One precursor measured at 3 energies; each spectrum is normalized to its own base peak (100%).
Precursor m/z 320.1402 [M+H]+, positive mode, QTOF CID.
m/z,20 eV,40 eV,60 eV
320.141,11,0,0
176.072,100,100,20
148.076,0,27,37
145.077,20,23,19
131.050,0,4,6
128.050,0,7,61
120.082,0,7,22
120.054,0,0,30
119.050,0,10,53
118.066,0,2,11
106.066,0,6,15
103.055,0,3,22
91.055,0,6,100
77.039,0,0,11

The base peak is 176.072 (C10H10NO2+) when the collision energy is low and 91.055 (C7H7+) when it is high.
Q: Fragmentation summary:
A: 176.072 C10H10NO2+, 148.076 C9H10NO+, 145.077 C9H9N2+, 128.050 C9H6N+, 120.082 C8H10N+, 119.050 C8H7O+, 118.066 C8H8N+, 106.066 C7H8N+
Q: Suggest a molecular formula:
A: C19H17N3O2
Q: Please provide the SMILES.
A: CC(Nc1ccc2ccccc2n1)c1ccc2c(c1)NC(=O)CO2
